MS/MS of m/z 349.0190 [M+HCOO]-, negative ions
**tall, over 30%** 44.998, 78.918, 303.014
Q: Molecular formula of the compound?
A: C14H13BrN2O
Q: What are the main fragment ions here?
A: 303.014 C14H12BrN2O-, 78.918 Br-
Q: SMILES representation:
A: O=C(NCc1cccnc1)c1ccc(C)c(Br)c1
Q: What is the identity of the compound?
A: 3-bromo-4-methyl-N-(3-pyridinylmethyl)benzamide
Q: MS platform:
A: Orbitrap ID-X
Q: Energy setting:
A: stepped or merged NCE 15/20/60
